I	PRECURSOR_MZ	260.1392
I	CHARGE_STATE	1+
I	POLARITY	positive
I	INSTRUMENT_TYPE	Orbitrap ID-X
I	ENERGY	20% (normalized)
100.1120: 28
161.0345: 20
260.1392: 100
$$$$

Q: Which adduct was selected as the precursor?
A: [M+H]+
Q: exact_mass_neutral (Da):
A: 259.1321
Q: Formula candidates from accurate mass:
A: C14H17N3O2 (-0.6 ppm), C6H19ClFN7O (-1.7 ppm), C9H18ClN7 (+2.7 ppm); 7 CHNOPSFCl formulas within 5 ppm
Q: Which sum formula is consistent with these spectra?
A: C14H17N3O2
Q: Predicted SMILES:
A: O=C1Cc2c(C(=O)N3CCCCCC3)ccnc2N1
